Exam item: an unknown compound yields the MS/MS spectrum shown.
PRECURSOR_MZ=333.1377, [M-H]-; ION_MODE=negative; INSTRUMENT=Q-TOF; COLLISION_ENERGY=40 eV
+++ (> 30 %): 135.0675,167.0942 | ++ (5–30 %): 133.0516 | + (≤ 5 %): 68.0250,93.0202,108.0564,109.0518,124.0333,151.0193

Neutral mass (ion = [M-H]-): 333.1377 + 1.0073 = 334.1450 Da.
Only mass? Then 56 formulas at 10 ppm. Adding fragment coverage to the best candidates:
C16H19FN4O3 +2.6 ppm, 100%
C12H18N10S +3.9 ppm, 100%
C14H16F2N8 -4.9 ppm, 100%
Fragment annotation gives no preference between C16H19FN4O3 and C12H18N10S; C16H19FN4O3 is the formula (+2.6 ppm, RDBE 9).
Annotated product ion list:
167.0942 C7H11N4O-, loss of C9H7FO2
135.0675 C6H7N4-, loss of C10H11FO3
133.0516 C6H5N4-, loss of C10H13FO3
108.0564 C5H6N3-, loss of C11H12FNO3
93.0202 C3HN4-, loss of C13H17FO3
Putative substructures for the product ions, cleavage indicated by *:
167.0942 *N1CC(OC)CC1c1ncn[nH]1
135.0675 *C1CC(c2ncn[nH]2)N(*)C1
133.0516 *C1CC(c2ncn[nH]2)N(*)C1
The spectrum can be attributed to 2-(5-fluoro-2-methoxyphenyl)-1-[(2S,4R)-4-methoxy-2-(1H-1,2,4-triazol-5-yl)pyrrolidin-1-yl]ethan-1-one, C16H19FN4O3, COc1ccc(F)cc1CC(=O)N1CC(OC)CC1c1ncn[nH]1.
